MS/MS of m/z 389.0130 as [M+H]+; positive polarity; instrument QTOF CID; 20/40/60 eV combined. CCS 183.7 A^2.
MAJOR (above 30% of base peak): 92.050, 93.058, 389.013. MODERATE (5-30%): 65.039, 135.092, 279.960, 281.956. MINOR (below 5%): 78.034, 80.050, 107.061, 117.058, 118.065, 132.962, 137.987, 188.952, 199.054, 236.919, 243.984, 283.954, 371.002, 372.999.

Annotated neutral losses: H2O (water) to 371.002. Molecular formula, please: C15H14Cl2N2O4S. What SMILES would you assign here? CCN(Cc1ccccn1)S(=O)(=O)c1cc(C(=O)O)c(Cl)cc1Cl.
